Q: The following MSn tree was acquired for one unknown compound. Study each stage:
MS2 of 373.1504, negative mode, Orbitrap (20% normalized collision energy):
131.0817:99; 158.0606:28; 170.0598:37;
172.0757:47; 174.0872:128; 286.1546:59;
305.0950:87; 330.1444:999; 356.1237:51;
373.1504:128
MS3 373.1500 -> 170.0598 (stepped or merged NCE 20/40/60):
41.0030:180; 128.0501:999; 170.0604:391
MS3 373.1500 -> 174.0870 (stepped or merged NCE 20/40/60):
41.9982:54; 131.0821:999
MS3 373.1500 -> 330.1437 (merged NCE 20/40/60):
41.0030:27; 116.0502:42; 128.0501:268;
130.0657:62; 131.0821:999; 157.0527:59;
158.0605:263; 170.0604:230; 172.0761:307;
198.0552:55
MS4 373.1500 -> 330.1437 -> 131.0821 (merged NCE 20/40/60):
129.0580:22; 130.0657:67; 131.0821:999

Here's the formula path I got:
C18H21N4O5- -(CHNO)-> C17H20N3O4- -(C12H9NO2)-> C5H11N2O2-
What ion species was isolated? [M-H]-. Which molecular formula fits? C18H22N4O5. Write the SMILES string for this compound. c1c(C(C)=O)c2ccccc2n1CC(=O)NC(CCCNC(N)=O)C(=O)O.
